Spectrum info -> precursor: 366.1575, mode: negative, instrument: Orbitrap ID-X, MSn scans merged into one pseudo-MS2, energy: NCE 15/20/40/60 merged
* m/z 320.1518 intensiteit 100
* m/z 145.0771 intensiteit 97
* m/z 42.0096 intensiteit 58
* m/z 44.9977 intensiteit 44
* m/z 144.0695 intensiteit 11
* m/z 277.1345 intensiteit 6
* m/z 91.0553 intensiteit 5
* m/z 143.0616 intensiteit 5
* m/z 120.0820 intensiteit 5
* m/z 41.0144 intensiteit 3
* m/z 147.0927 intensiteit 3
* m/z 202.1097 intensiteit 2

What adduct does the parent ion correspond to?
[M+HCOO]-
Which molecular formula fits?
C18H19N5O
Fragment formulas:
320.1518 C18H18N5O-, 120.0820 C8H10N-, 91.0553 C7H7-
Losses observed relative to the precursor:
CH2O2 (formic acid from the adduct) to 320.1518
Structural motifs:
amide; benzene ring
Structure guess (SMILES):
Cc1ccc(-n2nnnc2CNC(=O)Cc2ccccc2)cc1C
